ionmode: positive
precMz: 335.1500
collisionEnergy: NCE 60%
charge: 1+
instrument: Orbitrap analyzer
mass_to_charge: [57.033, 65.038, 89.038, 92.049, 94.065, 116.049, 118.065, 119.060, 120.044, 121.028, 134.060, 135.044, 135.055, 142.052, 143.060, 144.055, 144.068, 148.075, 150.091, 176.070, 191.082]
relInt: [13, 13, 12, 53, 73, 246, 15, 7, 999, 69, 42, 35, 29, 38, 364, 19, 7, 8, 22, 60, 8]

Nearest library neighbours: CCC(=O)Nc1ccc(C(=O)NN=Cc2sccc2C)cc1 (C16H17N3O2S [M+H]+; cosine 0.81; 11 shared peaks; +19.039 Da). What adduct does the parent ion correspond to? [M+H]+. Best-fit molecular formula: C19H18N4O2. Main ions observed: 176.070 C10H10NO2+, 143.060 C9H7N2+, 120.044 C7H6NO+, 116.049 C8H6N+, 94.065 C6H8N+. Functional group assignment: amide; benzene ring; indole. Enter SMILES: CCC(=O)Nc1ccc(C(=O)NN=Cc2c[nH]c3ccccc23)cc1.
